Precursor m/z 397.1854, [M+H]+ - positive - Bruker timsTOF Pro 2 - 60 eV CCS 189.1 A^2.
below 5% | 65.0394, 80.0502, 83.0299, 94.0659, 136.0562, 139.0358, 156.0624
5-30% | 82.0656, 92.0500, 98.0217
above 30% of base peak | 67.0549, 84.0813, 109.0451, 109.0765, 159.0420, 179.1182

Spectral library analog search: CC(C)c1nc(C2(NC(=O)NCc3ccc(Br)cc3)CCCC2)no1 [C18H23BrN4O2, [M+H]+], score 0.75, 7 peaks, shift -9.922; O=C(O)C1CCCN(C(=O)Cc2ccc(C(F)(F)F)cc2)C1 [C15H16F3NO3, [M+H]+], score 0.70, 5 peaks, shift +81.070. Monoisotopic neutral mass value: 396.1773. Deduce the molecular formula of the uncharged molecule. C19H23F3N4O2. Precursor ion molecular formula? C19H24F3N4O2+. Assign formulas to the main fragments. 159.0420 C8H6F3+, 109.0765 C6H9N2+, 84.0813 C5H10N+. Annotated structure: CC(C)c1nc(C2(NC(=O)NC(c3ccccc3)C(F)(F)F)CCCC2)no1. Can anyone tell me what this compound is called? 3-{1-[5-(propan-2-yl)-1,2,4-oxadiazol-3-yl]cyclopentyl}-1-(2,2,2-trifluoro-1-phenylethyl)urea.
